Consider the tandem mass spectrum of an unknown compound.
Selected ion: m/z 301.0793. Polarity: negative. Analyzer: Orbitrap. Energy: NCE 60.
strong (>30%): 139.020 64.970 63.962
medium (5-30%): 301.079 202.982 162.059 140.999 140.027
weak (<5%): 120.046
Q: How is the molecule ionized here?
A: [M-H]-
Q: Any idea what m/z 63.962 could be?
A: O2S-
Q: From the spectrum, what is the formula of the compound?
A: C13H19ClN2O2S
Q: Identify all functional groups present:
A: aniline nitrogen; sulfonamide; benzene ring; piperidine; aryl chloride
Q: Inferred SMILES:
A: Cc1ccc(Cl)cc1NS(=O)(=O)N1CCC(C)CC1
Q: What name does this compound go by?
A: N-(5-chloro-2-methylphenyl)-4-methylpiperidine-1-sulfonamide
